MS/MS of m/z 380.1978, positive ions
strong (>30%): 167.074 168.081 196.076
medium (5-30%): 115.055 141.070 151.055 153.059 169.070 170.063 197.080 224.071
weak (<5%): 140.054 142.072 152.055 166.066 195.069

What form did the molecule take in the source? [M+H]+. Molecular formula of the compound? C22H25N3O3. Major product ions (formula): 196.076 C13H10NO+, 168.081 C12H10N+, 167.074 C12H9N+. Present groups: amide; benzene ring; pyridine; piperidine. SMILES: N1(C(=O)c2cncc(-c3ccc4c(c3)CCO4)c2)CCCC(CNC(C)=O)C1. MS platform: Bruker timsTOF Pro 2. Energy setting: 60 eV. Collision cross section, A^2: 198.9.
